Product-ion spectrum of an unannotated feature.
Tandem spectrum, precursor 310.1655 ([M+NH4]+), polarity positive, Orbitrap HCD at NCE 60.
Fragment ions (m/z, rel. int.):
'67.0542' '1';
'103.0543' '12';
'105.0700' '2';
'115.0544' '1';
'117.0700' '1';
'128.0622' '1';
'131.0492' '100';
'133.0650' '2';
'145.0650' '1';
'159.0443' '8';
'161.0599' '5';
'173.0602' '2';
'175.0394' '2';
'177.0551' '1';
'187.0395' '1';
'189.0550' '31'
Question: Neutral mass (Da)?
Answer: 292.1311
Question: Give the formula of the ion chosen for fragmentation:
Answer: C16H24NO5+
Question: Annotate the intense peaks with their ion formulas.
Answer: 189.0550 C11H9O3+; 161.0599 C10H9O2+; 159.0443 C10H7O2+; 131.0492 C9H7O+; 103.0543 C8H7+
Question: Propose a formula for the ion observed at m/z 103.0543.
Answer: C8H7+
Question: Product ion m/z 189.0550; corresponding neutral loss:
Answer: C5H15NO2
Question: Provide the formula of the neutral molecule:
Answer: C16H20O5
Question: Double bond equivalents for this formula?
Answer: 7
Question: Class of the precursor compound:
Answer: Phenylpropanoids and polyketides > Coumarins and derivatives
Question: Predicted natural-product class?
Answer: Shikimates and Phenylpropanoids; Coumarins
Question: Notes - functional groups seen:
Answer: alcohol, methoxy, benzene ring
Question: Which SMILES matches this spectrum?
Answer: COc1ccc2ccc(=O)oc2c1CC(O)C(C)(C)OC
Question: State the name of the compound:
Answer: 8-(2-hydroxy-3-methoxy-3-methylbutyl)-7-methoxychromen-2-one
Question: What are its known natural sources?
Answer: Murraya paniculata
